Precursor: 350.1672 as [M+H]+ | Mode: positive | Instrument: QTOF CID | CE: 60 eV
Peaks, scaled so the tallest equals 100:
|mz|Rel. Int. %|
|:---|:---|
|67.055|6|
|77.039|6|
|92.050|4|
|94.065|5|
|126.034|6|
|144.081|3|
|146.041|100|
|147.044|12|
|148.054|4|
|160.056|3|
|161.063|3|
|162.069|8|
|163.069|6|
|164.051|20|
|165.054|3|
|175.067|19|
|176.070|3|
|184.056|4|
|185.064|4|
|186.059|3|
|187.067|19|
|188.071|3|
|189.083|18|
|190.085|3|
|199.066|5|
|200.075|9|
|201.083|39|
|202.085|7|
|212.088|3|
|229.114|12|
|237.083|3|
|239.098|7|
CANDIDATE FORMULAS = C21H20FN3O (+2.5 ppm), C14H28N3O3PS (+2.9 ppm), C12H23F4N3O4 (-7.3 ppm), C16H29ClNO3P (+7.3 ppm), C14H27ClF3NO3 (-9.3 ppm); 50 CHNOPSFCl formulas within 10 ppm
FORMULA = C21H20FN3O
FRAGMENTS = 201.083 C12H10FN2+; 187.067 C11H8FN2+; 146.041 C9H5FN+
GROUPS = amide; benzene ring; pyridine; piperidine; aryl fluoride
SMILES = O=C(Nc1ccccc1)C1CCCN(c2ccc3ccc(F)cc3n2)C1
